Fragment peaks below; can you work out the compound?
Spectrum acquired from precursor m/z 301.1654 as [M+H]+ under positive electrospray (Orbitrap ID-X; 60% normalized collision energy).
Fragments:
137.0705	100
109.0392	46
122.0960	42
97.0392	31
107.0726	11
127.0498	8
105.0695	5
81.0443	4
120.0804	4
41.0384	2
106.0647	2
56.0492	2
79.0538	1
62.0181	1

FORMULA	C16H20N4O2
GROUPS	urea; benzene ring
SMILES	Cc1ccc(NC(=O)NCCCn2ncccc2=O)c(C)c1
